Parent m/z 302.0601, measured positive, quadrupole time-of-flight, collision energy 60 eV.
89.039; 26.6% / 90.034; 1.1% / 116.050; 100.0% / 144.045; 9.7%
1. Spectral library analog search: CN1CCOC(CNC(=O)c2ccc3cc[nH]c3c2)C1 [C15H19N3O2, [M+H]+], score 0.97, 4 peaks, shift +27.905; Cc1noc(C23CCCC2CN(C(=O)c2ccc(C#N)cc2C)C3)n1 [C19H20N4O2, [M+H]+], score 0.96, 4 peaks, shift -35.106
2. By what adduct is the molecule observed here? [M+H]+
3. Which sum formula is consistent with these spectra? C14H11N3O3S
4. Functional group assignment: carboxylic acid, amide, benzene ring, indole, thiazole
5. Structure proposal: O=C(O)c1csc(CNC(=O)c2cccc3cc[nH]c23)n1
